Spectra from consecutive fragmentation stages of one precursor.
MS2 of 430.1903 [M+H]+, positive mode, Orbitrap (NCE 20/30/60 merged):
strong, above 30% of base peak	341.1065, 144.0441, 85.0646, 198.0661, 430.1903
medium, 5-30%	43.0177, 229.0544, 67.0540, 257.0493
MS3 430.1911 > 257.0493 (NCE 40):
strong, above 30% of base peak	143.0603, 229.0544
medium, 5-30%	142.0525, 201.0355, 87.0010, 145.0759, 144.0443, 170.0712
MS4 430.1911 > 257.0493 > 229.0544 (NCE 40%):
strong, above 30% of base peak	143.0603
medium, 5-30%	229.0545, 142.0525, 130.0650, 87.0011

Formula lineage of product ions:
C21H28N5O3S+ -(C9H19NO2)-> C12H9N4OS+ -(CO)-> C11H9N4S+
Q: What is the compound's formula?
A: C21H27N5O3S
Q: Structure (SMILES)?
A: c12ccccc1[nH]cc2-c1nnc(SCC(=O)NCCCOC)n1CC1CCCO1
